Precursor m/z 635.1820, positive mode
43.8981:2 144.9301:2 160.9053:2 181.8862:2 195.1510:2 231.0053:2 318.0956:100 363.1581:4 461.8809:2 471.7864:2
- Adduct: [2M+H]+
- what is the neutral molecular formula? C12H19N3O3S2
- SMILES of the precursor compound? C1CCN(C(=O)c2cc(S(N)(=O)=O)c(C)s2)C1CNC
- Instrument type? Bruker timsTOF Pro 2
- Energy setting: 20 eV
- CCS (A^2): 234.0
